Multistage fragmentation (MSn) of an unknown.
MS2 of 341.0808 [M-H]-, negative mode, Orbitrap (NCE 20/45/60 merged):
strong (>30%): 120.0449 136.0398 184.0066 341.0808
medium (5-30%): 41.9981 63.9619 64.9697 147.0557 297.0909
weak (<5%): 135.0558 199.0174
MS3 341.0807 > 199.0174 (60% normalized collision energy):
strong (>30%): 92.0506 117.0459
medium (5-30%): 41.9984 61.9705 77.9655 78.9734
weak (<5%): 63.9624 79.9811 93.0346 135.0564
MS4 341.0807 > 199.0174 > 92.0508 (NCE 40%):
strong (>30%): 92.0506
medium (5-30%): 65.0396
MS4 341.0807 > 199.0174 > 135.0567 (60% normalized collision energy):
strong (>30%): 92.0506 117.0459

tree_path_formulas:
C14H17N2O6S- -(C7H10O3)-> C7H7N2O3S- -(CHNO3S)-> C6H6N-
formula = C14H18N2O6S
smiles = COC1(C(=O)O)CCN(S(=O)(=O)c2ccc(C(N)=O)cc2)CC1
